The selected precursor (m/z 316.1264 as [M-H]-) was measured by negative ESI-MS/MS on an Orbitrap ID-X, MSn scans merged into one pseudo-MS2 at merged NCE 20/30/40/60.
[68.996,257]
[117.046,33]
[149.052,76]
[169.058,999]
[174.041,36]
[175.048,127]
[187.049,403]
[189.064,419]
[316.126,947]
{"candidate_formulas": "C11H25ClFN3O2S (-1.0 ppm), C9H21F2N5O3S (+1.1 ppm), C13H26Cl2FNO2 (+3.8 ppm), C14H18F3N3O2 (-4.5 ppm); 21 CHNOPSFCl formulas within 5 ppm", "formula": "C14H18F3N3O2", "rdbe": "6", "groups": "amide, pyrazole, trifluoromethyl", "smiles": "O=C(Cn1nc(C(F)(F)F)cc1C1CC1)NCC1CCCO1"}
